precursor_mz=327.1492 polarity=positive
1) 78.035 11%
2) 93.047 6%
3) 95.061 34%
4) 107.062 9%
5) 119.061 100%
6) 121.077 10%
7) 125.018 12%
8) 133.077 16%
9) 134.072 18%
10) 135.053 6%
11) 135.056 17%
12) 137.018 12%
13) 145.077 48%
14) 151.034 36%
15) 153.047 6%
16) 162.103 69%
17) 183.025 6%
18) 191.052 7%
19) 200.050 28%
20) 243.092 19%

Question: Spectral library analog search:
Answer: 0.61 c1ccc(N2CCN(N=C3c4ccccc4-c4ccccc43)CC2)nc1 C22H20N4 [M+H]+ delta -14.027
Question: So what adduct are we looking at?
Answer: [M+H]+
Question: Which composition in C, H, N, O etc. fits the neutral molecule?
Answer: C14H22N4O3S
Question: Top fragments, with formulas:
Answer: 162.103 C9H12N3+; 145.077 C9H9N2+; 119.061 C7H7N2+
Question: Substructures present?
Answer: amide; sulfonamide; pyridine; piperazine
Question: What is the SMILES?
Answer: CC(C)(C)C(=O)N1CCN(c2ncccc2S(N)(=O)=O)CC1
Question: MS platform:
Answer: Bruker timsTOF Pro 2
Question: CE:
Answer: 40 eV
Question: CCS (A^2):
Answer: 176.2
